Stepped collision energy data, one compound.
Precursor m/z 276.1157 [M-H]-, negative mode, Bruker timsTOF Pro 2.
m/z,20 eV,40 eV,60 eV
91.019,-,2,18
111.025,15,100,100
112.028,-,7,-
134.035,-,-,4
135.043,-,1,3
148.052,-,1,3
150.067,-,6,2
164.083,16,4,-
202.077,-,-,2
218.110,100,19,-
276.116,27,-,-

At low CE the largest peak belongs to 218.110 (C12H13FN3-); by high CE, 111.025 (C6H4FO-) is largest.
Q: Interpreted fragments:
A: 218.110 C12H13FN3-, 164.083 C8H10N3O-, 111.025 C6H4FO-, 91.019 C6H3O-
Q: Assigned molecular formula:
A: C14H16FN3O2
Q: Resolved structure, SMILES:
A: CC(C)c1cc(NC(=O)COc2ccc(F)cc2)[nH]n1
